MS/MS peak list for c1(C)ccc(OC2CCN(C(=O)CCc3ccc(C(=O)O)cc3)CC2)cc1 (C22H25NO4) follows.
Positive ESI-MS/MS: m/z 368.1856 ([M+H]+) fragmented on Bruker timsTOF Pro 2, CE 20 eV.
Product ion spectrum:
peak_mz,Relative intensity,Ion
84.082,82,C5H10N+
149.060,3,C9H9O2+
177.055,3,C10H9O3+
192.139,31,C12H18NO+
242.118,4,C15H16NO2+
260.129,80,C15H18NO3+
350.175,7,C22H24NO3+
368.186,100,C22H26NO4+
CCS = 196.9
